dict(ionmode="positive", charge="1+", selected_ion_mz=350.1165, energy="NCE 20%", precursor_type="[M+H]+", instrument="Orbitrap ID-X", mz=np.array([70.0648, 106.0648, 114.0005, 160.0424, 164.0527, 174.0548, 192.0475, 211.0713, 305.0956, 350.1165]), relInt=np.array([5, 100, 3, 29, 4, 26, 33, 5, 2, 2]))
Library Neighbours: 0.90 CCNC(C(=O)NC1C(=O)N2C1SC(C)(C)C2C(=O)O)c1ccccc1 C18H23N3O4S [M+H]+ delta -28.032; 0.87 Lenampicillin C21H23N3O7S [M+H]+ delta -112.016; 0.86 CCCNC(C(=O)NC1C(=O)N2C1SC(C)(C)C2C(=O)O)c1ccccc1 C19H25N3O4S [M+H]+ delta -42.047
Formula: C16H19N3O4S
Precursor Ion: C16H20N3O4S+
Fragments: 192.0475 C10H10NOS+; 174.0548 C10H8NO2+; 160.0424 C6H10NO2S+; 106.0648 C7H8N+; 70.0648 C4H8N+
Np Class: Amino acids and Peptides / β-lactams / Penicillins
Smiles: CC1(C)SC2C(NC(=O)C(N)c3ccccc3)C(=O)N2C1C(=O)O
Name: Ampicillin
Reported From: Streptomyces niveus, Streptomyces koyangensis, Streptomyces hygroscopicus and others
